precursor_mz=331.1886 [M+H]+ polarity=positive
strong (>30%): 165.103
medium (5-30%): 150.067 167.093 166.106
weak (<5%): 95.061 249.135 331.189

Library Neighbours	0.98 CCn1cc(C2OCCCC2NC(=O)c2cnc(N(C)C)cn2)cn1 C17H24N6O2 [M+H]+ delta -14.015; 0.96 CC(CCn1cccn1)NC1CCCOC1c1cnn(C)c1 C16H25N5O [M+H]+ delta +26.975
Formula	C16H22N6O2
Fragments	167.093 C7H11N4O+, 165.103 C9H13N2O+, 150.067 C7H8N3O+
Rdbe	9
Smiles	CN(C)c1cnc(C(=O)NC2CCCOC2c2cnn(C)c2)cn1
Instrument	Bruker timsTOF Pro 2
Collision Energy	20 eV
Ccs	184.2
